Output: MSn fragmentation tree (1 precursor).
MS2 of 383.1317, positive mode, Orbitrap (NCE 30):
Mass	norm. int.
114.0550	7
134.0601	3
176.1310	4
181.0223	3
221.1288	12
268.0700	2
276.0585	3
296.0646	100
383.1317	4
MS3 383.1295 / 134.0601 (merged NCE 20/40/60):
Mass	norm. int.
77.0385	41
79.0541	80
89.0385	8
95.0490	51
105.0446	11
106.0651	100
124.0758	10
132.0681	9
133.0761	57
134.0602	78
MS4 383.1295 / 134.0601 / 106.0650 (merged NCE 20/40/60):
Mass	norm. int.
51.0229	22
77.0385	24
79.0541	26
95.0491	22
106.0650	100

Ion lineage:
C17H18F3N4O3+, minus C9H10F3N3O2 gives C8H8NO+, minus CO gives C7H8N+
Ion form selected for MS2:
[M+H]+
Assigned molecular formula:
C17H17F3N4O3
In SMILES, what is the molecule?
Cc1c(NC(=O)c2cc(C(F)(F)F)[nH]n2)cccc1C(=O)N1CCOCC1
